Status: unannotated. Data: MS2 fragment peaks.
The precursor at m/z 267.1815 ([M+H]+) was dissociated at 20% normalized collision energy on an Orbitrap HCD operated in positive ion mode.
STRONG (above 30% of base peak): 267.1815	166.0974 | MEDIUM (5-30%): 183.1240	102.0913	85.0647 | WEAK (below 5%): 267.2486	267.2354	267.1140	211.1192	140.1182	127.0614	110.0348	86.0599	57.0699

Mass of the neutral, [M+H]+ basis: 267.1815 - 1.0073 = 266.1742 Da
Even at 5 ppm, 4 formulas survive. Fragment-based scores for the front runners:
C13H22N4O2 -0.2 ppm, 100%
C8H23ClN8 +3.0 ppm, 60%
C10H23FN4O3 -4.5 ppm, 27%
Only C13H22N4O2 explains m/z 102.0913, assigning it to C5H12NO+; C8H23ClN8 does not.
Consensus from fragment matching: C13H22N4O2 (-0.2 ppm error, RDBE 5).
Taking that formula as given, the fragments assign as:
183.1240 C8H15N4O+, loss of C5H8O
166.0974 C8H12N3O+, loss of C5H11NO
140.1182 C7H14N3+, loss of C6H9NO2
102.0913 C5H12NO+, loss of C8H11N3O
85.0647 C5H9O+, loss of C8H14N4O
Fragment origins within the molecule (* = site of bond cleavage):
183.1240 *NC(=O)Nc1cnn(CC(C)C)c1
166.0974 *C(=O)Nc1cnn(CC(C)C)c1
140.1182 *Nc1cnn(CC(C)C)c1
102.0913 *NC1(C)CCOC1
Pretty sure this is CC(C)Cn1cc(NC(=O)NC2(C)CCOC2)cn1 - formula checks out as C13H22N4O2.
